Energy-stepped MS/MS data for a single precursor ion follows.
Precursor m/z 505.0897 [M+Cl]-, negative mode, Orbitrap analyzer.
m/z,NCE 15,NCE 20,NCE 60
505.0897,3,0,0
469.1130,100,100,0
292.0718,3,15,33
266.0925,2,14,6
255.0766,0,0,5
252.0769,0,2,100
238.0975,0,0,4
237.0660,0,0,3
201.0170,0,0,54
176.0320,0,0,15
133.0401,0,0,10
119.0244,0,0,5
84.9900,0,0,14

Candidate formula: C23H17F3N4O4. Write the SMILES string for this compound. O=C(Cn1c(=O)n(Cc2ccccc2)c(=O)c2ncccc21)Nc1ccc(OC(F)(F)F)cc1.
